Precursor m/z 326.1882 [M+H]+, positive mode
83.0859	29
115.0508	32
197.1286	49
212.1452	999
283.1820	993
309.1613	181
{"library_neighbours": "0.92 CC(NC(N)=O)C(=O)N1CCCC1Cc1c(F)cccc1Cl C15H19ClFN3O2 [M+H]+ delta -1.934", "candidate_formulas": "C18H28ClNO2 (+0.2 ppm), C16H24FN3O3 (+2.3 ppm), C12H23N9S (+3.7 ppm), C10H25FN7O2P (+5.5 ppm), C16H24F5N (-6.0 ppm); 27 CHNOPSFCl formulas within 10 ppm", "formula": "C16H24FN3O3", "smiles": "CC(NC(N)=O)C(=O)NC(COc1ccccc1F)C(C)(C)C", "instrument": "Bruker timsTOF Pro 2", "collision_energy": "20 eV", "ccs": "177.8"}
